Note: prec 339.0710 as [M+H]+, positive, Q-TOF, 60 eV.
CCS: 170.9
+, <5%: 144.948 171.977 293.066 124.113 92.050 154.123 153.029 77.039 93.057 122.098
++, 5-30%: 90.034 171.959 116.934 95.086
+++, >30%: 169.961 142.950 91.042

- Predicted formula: C15H19BrN2O2
- Deduced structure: O=C(O)C1C2CCCCC2CN1Cc1cncc(Br)c1
